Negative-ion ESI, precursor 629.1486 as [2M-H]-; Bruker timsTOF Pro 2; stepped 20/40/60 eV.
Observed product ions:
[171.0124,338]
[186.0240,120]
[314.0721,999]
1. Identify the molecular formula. C13H17NO6S
2. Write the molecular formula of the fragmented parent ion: C26H33N2O12S2-
3. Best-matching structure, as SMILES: COc1ccccc1S(=O)(=O)NC1(C(=O)O)CCOCC1
